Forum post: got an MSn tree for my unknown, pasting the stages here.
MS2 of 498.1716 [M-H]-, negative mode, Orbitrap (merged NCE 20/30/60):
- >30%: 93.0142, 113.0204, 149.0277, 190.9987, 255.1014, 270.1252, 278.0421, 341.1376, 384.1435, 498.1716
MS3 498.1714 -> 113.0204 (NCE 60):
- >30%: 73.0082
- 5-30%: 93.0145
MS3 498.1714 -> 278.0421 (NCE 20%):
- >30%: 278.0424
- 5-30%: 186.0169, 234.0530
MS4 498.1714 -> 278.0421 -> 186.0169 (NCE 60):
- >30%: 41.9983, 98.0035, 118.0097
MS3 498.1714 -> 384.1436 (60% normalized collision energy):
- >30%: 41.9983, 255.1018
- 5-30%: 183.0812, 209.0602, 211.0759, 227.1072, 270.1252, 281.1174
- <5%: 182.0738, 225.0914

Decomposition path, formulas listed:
C27H26F2NO6- -(C21H23NO6)-> C6H3F2-
C27H26F2NO6- -(C6H4F2)-> C21H22NO6-
Q: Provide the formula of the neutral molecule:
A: C27H27F2NO6
Q: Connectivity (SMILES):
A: CCOCc1cc(OC)c(-c2ccc(CC(NC(=O)c3c(F)cccc3F)C(=O)O)cc2)c(OC)c1
Q: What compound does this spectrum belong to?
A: Firategrast
